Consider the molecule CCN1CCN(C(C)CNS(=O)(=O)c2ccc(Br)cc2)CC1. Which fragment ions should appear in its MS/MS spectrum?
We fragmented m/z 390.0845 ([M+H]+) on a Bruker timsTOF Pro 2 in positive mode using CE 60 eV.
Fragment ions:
m/z, intensité
154.9491, 999
115.1249, 226
112.1018, 123
113.1059, 108
72.0823, 94
76.0300, 77
84.0822, 65
182.9752, 45
